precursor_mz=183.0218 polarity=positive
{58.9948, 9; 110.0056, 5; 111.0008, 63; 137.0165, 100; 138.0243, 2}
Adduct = [M+H]+
Candidate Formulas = C6H8ClFO3 (-0.4 ppm), C7H6N2O2S (-2.6 ppm), C4H4F2N2O4 (+3.4 ppm); 4 CHNOPSFCl formulas within 5 ppm
Formula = C7H6N2O2S
Fragments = 137.0165 C6H5N2S+
Neutral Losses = CH2O2 (formic acid (or H2O + CO)) to 137.0165
Smiles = O=C([O-])Cc1c[n+]2ccsc2[nH]1
Instrument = Orbitrap ID-X
Collision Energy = NCE 60%
